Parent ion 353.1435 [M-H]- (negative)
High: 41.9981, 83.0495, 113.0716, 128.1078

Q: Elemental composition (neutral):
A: C18H24ClFN2O2
Q: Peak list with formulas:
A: 128.1078 C7H14NO-, 113.0716 C5H9N2O-, 41.9981 CNO-
Q: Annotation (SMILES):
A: CN(CC1(O)CCCC1)C(=O)NC1CC(c2ccc(F)c(Cl)c2)C1
Q: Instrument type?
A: Orbitrap ID-X
Q: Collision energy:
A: NCE 60
